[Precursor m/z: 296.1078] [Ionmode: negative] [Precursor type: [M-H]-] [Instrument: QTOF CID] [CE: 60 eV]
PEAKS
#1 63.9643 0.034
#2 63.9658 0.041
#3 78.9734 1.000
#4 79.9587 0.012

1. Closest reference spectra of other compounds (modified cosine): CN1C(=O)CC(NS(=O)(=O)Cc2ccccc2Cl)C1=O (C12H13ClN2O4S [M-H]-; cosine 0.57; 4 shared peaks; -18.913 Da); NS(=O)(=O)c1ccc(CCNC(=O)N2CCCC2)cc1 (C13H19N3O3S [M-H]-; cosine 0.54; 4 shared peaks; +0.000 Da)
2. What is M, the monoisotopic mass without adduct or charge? 297.1147
3. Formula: C13H19N3O3S
4. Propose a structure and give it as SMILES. NS(=O)(=O)Cc1ccc(CNC(=O)N2CCCC2)cc1
5. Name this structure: N-{[4-(sulfamoylmethyl)phenyl]methyl}pyrrolidine-1-carboxamide
